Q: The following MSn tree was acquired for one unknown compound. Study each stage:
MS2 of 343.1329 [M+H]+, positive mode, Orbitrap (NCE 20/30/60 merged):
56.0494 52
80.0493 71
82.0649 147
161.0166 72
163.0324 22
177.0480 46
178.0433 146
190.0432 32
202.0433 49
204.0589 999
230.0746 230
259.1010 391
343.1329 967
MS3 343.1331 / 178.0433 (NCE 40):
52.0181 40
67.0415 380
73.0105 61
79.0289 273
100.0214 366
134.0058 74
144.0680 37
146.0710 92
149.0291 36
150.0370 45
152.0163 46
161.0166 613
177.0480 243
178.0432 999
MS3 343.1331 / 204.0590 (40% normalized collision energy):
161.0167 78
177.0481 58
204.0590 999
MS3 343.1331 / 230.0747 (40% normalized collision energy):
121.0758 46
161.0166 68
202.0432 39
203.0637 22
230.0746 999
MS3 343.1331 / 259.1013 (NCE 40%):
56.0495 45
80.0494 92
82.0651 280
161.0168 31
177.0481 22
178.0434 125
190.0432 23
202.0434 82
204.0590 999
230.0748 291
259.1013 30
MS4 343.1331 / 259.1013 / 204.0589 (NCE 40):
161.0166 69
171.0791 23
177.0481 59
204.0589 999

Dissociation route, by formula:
C16H19N6OS+, minus C8H11N3O gives C8H8N3S+
C16H19N6OS+, minus C6H9N3O gives C10H10N3S+
C16H19N6OS+, minus C4H7N3O gives C12H12N3S+
C16H19N6OS+, minus C3H4N2O gives C13H15N4S+, minus C3H5N gives C10H10N3S+
{"formula": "C16H18N6OS", "smiles": "Cc1nc(CN2CCN(c3ccc(-c4cccs4)nn3)CC2)no1"}
